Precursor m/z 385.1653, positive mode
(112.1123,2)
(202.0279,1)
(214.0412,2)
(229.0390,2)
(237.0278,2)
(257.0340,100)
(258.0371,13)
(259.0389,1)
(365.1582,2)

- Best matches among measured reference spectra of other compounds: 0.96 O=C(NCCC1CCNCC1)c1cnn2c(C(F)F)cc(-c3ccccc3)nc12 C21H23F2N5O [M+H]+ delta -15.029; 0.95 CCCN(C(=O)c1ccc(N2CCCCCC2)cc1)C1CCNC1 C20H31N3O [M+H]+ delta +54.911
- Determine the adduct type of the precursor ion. [M+H]+
- Exact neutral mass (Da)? 384.1573
- Neutral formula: C18H20F4N4O
- Inferred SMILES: C1CC(C)(CN)CCN1C(=O)c1cnn(-c2ccccc2F)c1C(F)(F)F
- Instrument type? Bruker timsTOF Pro 2
- CE: 40 eV
- Collision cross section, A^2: 183.7
